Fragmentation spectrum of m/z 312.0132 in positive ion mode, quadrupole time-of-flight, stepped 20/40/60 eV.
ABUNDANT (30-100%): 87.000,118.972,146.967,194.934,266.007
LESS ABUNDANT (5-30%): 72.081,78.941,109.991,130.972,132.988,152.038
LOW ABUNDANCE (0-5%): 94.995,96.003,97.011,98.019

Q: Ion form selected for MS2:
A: [M+H]+
Q: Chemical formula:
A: C10H14ClNO4S2
Q: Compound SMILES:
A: C(C)CN(CC(=O)O)S(=O)(=O)c1cc(C)c(Cl)s1
